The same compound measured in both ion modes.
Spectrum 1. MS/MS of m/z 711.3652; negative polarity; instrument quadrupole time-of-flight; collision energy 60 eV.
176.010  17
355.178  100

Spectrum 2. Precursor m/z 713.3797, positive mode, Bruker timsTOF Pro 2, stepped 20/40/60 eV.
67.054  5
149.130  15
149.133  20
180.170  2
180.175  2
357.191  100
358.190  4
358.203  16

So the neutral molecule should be 356.1862 from 711.3652 as [2M-H]-; 356.1862 from 713.3797 as [2M+H]+.
Formula: C19H24N4O3
Fragments: from the [2M-H]- precursor, 355.178 C19H23N4O3-; 176.010 C7H2N3O3-
Smiles: CN(CC12CC3CC(CC(C3)C1)C2)C(=O)Cn1c(=O)[nH]cc(C#N)c1=O
Name: N-[(adamantan-1-yl)methyl]-2-(5-cyano-2,6-dioxo-1,2,3,6-tetrahydropyrimidin-1-yl)-N-methylacetamide
